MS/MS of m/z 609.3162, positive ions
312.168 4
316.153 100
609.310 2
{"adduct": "[2M+Na]+", "formula": "C16H23NO4", "precursor_ion": "C32H46N2NaO8+", "rdbe": "6", "instrument": "Bruker timsTOF Pro 2", "collision_energy": "20/40/60 eV combined", "ccs": "251.5"}
